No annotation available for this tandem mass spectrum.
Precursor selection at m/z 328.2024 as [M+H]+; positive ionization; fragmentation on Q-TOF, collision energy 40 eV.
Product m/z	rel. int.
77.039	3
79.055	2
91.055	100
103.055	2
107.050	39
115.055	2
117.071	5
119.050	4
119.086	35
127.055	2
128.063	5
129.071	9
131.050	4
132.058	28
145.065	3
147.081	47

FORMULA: C19H25N3O2
SMILES: Cc1nnc(C2CCCN(Cc3ccccc3OC3CC3)C2C)o1
NAME: (2S,3S)-1-[(2-cyclopropoxyphenyl)methyl]-2-methyl-3-(5-methyl-1,3,4-oxadiazol-2-yl)piperidine
